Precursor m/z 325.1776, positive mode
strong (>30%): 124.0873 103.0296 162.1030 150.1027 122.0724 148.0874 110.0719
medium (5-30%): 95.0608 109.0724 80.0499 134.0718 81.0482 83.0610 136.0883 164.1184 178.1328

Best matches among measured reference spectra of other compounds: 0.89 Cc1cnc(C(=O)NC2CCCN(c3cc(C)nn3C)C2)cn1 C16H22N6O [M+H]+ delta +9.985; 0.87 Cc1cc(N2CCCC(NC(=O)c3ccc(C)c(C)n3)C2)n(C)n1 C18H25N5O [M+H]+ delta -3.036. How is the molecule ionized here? [M+H]+. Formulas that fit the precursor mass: C9H22ClFN10 (+0.5 ppm), C17H20N6O (+1.4 ppm), C16H24F4O2 (-2.8 ppm); 35 CHNOPSFCl formulas within 10 ppm. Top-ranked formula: C17H20N6O. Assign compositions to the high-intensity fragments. 162.1030 C9H12N3+, 124.0873 C6H10N3+, 103.0296 C6H3N2+. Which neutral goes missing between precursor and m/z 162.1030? C8H9N3O. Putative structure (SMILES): Cc1cc(N2CCCC(NC(=O)c3cc(C#N)ccn3)C2)n(C)n1. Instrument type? Bruker timsTOF Pro 2. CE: 60 eV. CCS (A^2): 183.7.
